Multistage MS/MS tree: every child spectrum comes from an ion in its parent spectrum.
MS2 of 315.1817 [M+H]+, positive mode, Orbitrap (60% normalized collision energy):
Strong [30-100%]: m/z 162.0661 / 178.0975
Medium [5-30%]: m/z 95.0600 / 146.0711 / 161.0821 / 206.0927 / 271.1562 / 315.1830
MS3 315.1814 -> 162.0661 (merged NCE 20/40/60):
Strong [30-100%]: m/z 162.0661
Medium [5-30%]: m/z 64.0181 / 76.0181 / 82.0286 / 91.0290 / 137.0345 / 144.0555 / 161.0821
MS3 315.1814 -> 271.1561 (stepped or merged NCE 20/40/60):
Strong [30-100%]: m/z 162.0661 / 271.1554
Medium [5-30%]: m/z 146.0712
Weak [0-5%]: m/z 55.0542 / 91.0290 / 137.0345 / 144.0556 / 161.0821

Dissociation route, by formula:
C17H23N4O2+ -(C2H4O)-> C15H19N4O+
Question: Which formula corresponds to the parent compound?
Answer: C17H22N4O2
Question: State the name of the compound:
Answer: 4-[4-(5-CYCLOHEXYL-1,2,4-OXADIAZOL-3-YL)PYRIDIN-2-YL]MORPHOLINE
Question: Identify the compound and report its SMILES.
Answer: n1ccc(-c2noc(C3CCCCC3)n2)cc1N1CCOCC1
